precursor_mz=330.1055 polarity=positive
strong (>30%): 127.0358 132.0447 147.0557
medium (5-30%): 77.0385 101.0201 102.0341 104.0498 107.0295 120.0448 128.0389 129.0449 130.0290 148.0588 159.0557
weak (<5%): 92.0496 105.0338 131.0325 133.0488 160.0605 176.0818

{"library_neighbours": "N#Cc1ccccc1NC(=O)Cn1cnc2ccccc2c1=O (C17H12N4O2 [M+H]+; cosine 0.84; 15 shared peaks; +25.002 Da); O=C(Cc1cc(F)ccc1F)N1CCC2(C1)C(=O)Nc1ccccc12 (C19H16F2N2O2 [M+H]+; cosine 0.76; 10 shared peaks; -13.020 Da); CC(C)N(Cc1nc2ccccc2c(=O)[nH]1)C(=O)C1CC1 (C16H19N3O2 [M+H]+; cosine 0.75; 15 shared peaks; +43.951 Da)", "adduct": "[M+H]+", "formula": "C17H13F2N3O2", "fragments": "147.0557 C8H7N2O+; 132.0447 C8H6NO+; 130.0290 C8H4NO+; 129.0449 C8H5N2+; 127.0358 C7H5F2+", "diagnostic_ions": "77.0385 = phenyl", "smiles": "O=C(Cc1ccc(F)c(F)c1)NCc1nc2ccccc2c(=O)[nH]1", "name": "2-(3,4-difluorophenyl)-N-[(4-oxo-3,4-dihydroquinazolin-2-yl)methyl]acetamide", "instrument": "Bruker timsTOF Pro 2", "collision_energy": "60 eV", "ccs": "175.1"}
